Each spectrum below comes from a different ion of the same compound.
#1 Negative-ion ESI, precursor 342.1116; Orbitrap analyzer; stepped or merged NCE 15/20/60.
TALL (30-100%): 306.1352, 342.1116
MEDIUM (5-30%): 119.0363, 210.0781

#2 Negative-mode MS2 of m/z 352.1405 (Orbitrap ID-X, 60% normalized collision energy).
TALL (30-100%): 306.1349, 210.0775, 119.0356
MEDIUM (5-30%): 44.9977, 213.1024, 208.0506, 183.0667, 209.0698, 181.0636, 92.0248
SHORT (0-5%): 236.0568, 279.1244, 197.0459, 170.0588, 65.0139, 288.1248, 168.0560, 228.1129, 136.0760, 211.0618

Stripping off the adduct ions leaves 307.1422 from 342.1116 as [M+Cl]-; 307.1423 from 352.1405 as [M+HCOO]-.
1. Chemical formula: C17H17N5O
2. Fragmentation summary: from the [M+Cl]- precursor, 306.1352 C17H16N5O-; 210.0781 C11H8N5-; 119.0363 C5H3N4-
3. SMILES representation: c1cc(-c2cccc(NC(=O)C3CCCC3)c2)nn2cnnc12
